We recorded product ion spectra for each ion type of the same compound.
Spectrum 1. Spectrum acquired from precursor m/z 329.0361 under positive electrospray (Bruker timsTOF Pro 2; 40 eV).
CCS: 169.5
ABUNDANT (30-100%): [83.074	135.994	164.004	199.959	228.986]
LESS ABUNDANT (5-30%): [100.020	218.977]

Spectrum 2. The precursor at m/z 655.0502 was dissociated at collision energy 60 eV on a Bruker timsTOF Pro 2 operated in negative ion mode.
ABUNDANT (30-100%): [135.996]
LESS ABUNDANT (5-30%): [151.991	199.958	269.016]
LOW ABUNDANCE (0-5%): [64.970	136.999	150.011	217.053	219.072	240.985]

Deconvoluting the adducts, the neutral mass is 328.0288 from 329.0361 as [M+H]+; 328.0287 from 655.0502 as [2M-H]-.
{"formula": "C13H13ClN2O4S", "fragments": "from the [2M-H]- precursor, 199.958 C7H3ClNO2S-; 135.996 C7H3ClN-", "smiles": "N#Cc1cc(Cl)ccc1S(=O)(=O)N(CC(=O)O)C1CCC1"}
